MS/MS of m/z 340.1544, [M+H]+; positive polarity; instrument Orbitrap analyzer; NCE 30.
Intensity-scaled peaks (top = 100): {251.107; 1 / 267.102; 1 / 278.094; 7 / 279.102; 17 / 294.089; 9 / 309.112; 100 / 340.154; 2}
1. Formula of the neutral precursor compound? C20H21NO4
2. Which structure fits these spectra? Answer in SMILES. COc1ccc2c(c1OC)CC1c3c(cc4c(c3-2)OCO4)CCN1C
3. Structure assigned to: Crebanine
4. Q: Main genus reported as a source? Stephania
